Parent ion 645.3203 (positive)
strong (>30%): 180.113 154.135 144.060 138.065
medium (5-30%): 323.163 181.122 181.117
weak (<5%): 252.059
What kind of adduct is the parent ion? [2M+H]+
Monoisotopic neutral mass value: 322.1576
Chemical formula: C14H22N6OS
What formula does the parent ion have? C28H45N12O2S2+
Peak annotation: 180.113 C9H14N3O+, 154.135 C8H16N3+, 144.060 C5H10N3S+
Substructure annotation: urea, pyrazole
Best-matching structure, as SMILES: Cc1nn(C(C)C)c(C)c1NC(=O)Nc1nnc(C(C)C)s1
Which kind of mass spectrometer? Bruker timsTOF Pro 2
Collision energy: 60 eV
CCS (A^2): 257.9
